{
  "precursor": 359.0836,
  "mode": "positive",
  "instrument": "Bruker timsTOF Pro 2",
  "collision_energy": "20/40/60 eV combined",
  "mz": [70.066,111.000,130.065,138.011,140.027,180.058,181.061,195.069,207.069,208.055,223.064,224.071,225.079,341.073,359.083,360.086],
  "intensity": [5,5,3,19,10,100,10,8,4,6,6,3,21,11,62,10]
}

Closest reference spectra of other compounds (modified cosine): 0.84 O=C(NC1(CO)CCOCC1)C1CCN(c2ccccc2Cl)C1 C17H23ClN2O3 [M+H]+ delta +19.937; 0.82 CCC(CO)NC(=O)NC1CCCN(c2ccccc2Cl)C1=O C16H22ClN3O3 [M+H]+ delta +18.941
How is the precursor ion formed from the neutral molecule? [M+H]+
What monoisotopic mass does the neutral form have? 358.0754
Which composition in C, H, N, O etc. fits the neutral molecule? C15H19ClN2O4S
What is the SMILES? CC(C(=O)NC1CCCN(c2ccccc2Cl)C1=O)S(C)(=O)=O
